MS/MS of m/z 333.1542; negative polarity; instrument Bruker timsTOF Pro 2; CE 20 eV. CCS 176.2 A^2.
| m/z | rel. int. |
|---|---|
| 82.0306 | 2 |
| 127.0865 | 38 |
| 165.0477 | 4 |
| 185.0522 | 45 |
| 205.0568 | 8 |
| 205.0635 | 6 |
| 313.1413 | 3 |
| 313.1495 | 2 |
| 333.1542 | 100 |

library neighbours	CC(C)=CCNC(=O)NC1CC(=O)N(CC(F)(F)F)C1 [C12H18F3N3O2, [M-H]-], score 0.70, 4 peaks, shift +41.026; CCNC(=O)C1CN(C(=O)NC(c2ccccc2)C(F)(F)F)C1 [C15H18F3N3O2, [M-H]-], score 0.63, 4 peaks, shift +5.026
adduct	[M-H]-
formula	C14H21F3N4O2
rdbe	5
smiles	CCN1CCN(C(=O)NCC23CNCC2(C(F)(F)F)C3)CC1=O
